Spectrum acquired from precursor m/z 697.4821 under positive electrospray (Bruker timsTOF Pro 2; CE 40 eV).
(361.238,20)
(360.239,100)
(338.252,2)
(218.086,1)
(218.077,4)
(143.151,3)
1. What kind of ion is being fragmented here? [2M+Na]+
2. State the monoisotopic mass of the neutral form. 337.2478
3. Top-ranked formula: C17H31N5O2
4. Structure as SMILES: COCCn1nc(C)c(NC(=O)N2CCN(C)CC2C(C)C)c1C
